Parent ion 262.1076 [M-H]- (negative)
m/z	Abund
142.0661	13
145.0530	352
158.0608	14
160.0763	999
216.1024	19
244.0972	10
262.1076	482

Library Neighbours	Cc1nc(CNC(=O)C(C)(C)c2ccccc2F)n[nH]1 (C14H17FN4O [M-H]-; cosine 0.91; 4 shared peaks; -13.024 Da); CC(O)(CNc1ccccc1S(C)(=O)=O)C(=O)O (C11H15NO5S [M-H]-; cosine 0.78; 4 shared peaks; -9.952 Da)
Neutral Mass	263.1158
Formula	C14H17NO4
Precursor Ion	C14H16NO4-
Fragments	160.0763 C10H10NO-; 145.0530 C9H7NO-
Smiles	CC(O)(CN1C(=O)C(C)(C)c2ccccc21)C(=O)O
Instrument	Orbitrap ID-X
Collision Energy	merged NCE 20/30/60
